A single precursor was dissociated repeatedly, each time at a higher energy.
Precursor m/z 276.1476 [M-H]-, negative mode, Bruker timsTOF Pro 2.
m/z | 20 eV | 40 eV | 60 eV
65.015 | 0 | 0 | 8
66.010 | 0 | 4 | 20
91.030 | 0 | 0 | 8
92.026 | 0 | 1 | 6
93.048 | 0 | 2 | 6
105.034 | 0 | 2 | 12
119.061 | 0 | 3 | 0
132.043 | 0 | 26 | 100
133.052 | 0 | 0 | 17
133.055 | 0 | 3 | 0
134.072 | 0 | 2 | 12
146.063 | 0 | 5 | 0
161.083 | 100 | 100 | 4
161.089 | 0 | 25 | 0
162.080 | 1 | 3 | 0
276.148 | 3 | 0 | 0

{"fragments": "161.083 C8H9N4-, 133.052 C6H5N4-", "formula": "C13H19N5O2", "smiles": "CCCc1cc(N(CCC)CC(=O)O)n2ncnc2n1"}
